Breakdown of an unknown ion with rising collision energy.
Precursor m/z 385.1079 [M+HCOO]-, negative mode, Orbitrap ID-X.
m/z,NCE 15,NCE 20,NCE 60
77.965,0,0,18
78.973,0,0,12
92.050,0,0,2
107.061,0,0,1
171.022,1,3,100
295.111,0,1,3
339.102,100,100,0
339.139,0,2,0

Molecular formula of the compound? C15H20N2O5S. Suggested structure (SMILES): CC1(C)CC(CCC(=O)Nc2ccc(S(N)(=O)=O)cc2)C(=O)O1.
